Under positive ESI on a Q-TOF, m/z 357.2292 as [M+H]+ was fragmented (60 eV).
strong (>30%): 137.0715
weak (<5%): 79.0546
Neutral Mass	356.2212
Formula	C20H28N4O2
Smiles	Cc1nn(C)c(C)c1C(=O)N(C)CC1OCCN(C)C1c1ccccc1
